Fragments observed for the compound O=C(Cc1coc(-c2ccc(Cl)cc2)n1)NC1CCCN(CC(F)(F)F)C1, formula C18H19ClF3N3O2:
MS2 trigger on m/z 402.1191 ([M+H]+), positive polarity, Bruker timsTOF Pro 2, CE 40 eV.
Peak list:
low (<5%): 110.0218 [C3H3F3N+]	112.0374 [C3H5F3N+]	137.0157	192.0221	303.0902 [C16H16ClN2O2+] | mid (5-30%): 138.0531 [C5H7F3N+]	220.0171 [C11H7ClNO2+] | high (>30%): 166.0844 [C7H11F3N+]
